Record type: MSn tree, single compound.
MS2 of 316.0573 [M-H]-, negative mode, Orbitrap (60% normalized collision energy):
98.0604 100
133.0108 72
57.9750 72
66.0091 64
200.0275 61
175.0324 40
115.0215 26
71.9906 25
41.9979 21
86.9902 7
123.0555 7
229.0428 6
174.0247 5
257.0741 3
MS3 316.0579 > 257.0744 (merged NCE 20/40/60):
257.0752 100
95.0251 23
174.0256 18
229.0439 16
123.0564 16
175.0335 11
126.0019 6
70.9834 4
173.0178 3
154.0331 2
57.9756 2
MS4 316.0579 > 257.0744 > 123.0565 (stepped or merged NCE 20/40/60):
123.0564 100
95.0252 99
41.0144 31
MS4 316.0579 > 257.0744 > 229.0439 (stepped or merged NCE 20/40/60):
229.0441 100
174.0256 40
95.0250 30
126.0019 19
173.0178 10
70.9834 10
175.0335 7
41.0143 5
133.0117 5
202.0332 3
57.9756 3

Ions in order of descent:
C15H14N3OS2- -(CHNS)-> C14H13N2OS- -(C2H4)-> C12H9N2OS-
Formula	C15H15N3OS2
Smiles	O=C(NC(=S)Nc1nc(-c2ccccc2)cs1)C1CCC1
